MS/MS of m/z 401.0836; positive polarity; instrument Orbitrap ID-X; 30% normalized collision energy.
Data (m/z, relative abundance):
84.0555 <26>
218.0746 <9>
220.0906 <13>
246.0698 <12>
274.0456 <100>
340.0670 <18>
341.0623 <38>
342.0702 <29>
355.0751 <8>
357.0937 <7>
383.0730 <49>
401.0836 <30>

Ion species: [M+H]+. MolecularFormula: C19H17ClN4O2S. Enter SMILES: Cc1sc2c(c1C)C(c1ccc(Cl)cc1)=NC(CC(=O)O)c1nnc(C)n1-2.
